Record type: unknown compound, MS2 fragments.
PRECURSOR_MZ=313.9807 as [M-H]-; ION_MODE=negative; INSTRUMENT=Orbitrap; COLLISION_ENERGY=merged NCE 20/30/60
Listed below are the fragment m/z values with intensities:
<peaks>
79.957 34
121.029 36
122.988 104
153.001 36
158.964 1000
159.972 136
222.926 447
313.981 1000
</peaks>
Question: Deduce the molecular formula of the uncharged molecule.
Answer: C13H11Cl2NO2S
Question: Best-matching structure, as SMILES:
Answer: O=S(=O)(Cc1ccccc1)Nc1ccc(Cl)cc1Cl
